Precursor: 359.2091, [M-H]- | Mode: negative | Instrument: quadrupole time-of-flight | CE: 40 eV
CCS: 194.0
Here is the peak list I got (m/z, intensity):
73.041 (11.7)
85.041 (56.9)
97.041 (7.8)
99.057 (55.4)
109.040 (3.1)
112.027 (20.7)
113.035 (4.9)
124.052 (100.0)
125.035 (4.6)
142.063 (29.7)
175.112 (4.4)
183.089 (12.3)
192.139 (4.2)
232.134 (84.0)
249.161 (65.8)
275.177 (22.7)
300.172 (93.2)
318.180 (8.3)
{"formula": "C19H28N4O3", "smiles": "c1(C)noc(C(C)NC(=O)CNC(=O)CC23CC4CC(CC(C4)C2)C3)n1"}
